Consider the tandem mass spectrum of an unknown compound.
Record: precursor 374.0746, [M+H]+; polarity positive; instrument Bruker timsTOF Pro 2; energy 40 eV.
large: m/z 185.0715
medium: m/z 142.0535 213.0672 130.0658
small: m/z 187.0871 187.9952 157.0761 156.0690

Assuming [M+H]+, what neutral mass results? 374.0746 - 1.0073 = 373.0673 Da.
My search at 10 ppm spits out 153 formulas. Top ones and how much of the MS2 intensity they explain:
C15H15Cl2F2N5 +0.2 ppm, 100%
C18H10F3N3O3 -0.3 ppm, 100%
C16H15N5O2S2 +1.6 ppm, 100%
No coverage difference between C16H15N5O2S2 and C15H15Cl2F2N5 was observed; formula = C16H15N5O2S2 (+1.6 ppm, RDBE 12).
Working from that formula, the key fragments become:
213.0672 C12H9N2O2+, loss of C4H7N3S2
185.0715 C11H9N2O+, loss of C5H7N3OS2
142.0535 C9H6N2+, loss of C7H10N3O2S2
Product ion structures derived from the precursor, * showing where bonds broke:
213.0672 *C(=O)c1nn(-c2cccc(C)c2)ccc1=O
185.0715 *c1nn(-c2cccc(C)c2)ccc1=O
Answer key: N-[5-(ethylsulfanyl)-1,3,4-thiadiazol-2-yl]-1-(3-methylphenyl)-4-oxo-1,4-dihydropyridazine-3-carboxamide (C16H15N5O2S2); SMILES CCSc1nnc(NC(=O)c2nn(-c3cccc(C)c3)ccc2=O)s1
Be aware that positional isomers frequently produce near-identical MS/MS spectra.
